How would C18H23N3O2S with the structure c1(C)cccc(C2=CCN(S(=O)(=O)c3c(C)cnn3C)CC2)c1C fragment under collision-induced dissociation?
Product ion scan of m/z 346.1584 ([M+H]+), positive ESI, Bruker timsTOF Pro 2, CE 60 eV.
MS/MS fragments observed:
30-100% | 96.068,95.061,97.076,81.045,161.039,188.050
5-30% | 141.070,142.078,129.070,128.063
0-5% | 115.054,170.096,144.035,111.055,68.050,80.050,156.094,91.054,144.093,159.023
Ion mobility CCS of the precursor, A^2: 186.4
